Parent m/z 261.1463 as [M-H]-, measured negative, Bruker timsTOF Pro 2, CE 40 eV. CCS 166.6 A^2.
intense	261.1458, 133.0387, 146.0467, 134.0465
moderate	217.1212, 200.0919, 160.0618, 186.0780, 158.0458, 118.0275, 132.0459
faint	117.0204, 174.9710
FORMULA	C12H18N6O
GROUPS	alcohol; secondary amine; aniline nitrogen; piperidine; imidazole; pyrimidine
SMILES	OCCNC1CCN(c2ncnc3nc[nH]c23)CC1
